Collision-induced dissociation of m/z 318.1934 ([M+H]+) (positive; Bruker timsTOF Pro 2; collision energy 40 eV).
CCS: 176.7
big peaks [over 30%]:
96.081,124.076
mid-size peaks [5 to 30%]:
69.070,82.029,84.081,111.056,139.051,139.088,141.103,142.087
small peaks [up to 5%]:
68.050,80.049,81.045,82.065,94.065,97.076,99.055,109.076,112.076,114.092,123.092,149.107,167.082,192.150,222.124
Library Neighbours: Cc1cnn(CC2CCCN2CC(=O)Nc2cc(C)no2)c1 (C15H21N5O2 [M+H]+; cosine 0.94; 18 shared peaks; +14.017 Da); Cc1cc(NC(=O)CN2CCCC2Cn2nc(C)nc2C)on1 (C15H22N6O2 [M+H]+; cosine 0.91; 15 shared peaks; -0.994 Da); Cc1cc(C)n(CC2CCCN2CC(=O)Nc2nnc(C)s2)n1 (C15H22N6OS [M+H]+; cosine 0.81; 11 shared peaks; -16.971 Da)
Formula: C16H23N5O2
Smiles: Cc1cc(NC(=O)CN2CCCC2Cn2nc(C)cc2C)on1
Name: 2-{2-[(3,5-dimethyl-1H-pyrazol-1-yl)methyl]pyrrolidin-1-yl}-N-(3-methyl-1,2-oxazol-5-yl)acetamide
